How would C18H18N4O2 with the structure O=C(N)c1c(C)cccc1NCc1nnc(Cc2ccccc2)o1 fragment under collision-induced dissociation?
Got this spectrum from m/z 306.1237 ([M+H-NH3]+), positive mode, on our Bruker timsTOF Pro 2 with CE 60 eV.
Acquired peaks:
91.056  999 C7H7+ | 92.058  506 | 105.035  487 C7H5O+ | 117.057  301 C8H7N+ | 118.060  631 | 130.066  375 C9H8N+
